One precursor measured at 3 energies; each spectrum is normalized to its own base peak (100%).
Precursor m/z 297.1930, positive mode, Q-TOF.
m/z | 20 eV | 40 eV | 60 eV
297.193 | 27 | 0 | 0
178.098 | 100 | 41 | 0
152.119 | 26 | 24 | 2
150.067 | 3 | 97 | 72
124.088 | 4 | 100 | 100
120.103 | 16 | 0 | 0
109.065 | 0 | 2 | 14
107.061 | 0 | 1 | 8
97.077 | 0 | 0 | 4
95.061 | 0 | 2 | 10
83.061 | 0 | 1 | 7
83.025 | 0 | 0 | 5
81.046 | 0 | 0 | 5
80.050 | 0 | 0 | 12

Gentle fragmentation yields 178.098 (C9H12N3O+) as the main ion, while stronger fragmentation makes 124.088 (C6H10N3+) the main ion.
- In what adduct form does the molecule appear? [M+H]+
- Major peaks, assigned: 178.098 C9H12N3O+, 152.119 C8H14N3+, 150.067 C7H8N3O+, 124.088 C6H10N3+, 120.103 C5H14NO2+, 95.061 C5H7N2+, 80.050 C5H6N+
- Molecular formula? C14H24N4O3
- Write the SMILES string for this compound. COCCC(CO)NC(=O)Nc1cc(C2CCC2)nn1C
